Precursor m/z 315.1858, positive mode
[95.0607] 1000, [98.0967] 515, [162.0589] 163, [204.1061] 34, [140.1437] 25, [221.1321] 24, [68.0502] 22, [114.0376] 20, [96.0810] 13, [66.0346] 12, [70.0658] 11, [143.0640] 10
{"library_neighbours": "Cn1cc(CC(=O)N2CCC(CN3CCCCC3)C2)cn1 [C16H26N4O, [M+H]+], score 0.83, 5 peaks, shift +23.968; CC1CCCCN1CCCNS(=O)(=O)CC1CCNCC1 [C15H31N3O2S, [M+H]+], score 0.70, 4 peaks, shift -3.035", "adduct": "[M+H]+", "neutral_mass": "314.1776", "formula": "C14H26N4O2S", "fragments": "204.1061 C9H18NO2S+; 162.0589 C6H12NO2S+; 98.0967 C6H12N+; 95.0607 C5H7N2+", "rdbe": "4", "smiles": "C(C)(C)S(=O)(=O)N1CCC(NCc2c[nH]nc2C)C(C)C1", "instrument": "Bruker timsTOF Pro 2", "collision_energy": "40 eV", "ccs": "171.8"}
